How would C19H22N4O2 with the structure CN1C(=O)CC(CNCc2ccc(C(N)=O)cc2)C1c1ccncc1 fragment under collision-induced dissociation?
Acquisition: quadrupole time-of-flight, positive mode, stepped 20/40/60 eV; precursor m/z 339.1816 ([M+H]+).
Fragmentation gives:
dominant [over 30%] | 105.058 [C7H7N+]	106.065 [C7H8N+]	130.065 [C9H8N+]	134.060 [C8H8NO+]	189.103 [C11H13N2O+]	322.156 [C19H20N3O2+]	339.182 [C19H23N4O2+]
intermediate [5 to 30%] | 77.039 [C6H5+]	80.050 [C5H6N+]	91.055 [C7H7+]	104.050 [C7H6N+]	133.053
Collision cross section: 175.4
